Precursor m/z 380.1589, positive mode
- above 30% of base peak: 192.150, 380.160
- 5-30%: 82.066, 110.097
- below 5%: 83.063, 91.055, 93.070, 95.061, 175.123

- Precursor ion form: [M+H]+
- Molecular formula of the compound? C19H20F3N3O2
- Which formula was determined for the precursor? C19H21F3N3O2+
- Annotated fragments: 110.097 C7H12N+; 82.066 C5H8N+
- Best-matching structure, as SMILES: Cn1nccc1C1CC2CCC(C1)N2C(=O)c1ccc(C(F)(F)F)cc1O
- What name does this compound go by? 2-[3-(1-methyl-1H-pyrazol-5-yl)-8-azabicyclo[3.2.1]octane-8-carbonyl]-5-(trifluoromethyl)phenol
- MS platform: Bruker timsTOF Pro 2
- Collision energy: 20/40/60 eV combined
- CCS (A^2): 189.4
